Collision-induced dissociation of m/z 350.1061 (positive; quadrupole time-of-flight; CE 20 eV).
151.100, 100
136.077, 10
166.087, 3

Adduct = [M+H]+
Candidate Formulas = C17H19NO5S (+1.2 ppm), C14H17F2NO7 (+4.3 ppm), C17H16FNO6 (+7.6 ppm); 86 CHNOPSFCl formulas within 10 ppm
Formula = C17H19NO5S
Fragments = 151.100 C9H13NO+, 136.077 C8H10NO+
Name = 2-{4-[ethyl(3-methoxyphenyl)sulfamoyl]phenyl}acetic acid
Smiles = c1cc(S(=O)(=O)N(CC)c2cccc(OC)c2)ccc1CC(=O)O
